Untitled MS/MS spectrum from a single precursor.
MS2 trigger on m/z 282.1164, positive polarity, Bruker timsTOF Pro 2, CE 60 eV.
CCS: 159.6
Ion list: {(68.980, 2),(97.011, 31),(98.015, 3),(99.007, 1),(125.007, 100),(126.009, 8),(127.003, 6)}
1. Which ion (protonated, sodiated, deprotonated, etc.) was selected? [M+H]+
2. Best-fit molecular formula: C14H19NO3S
3. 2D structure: c1csc(C(=O)NC2(C(=O)OC)CCCCC2)c1C
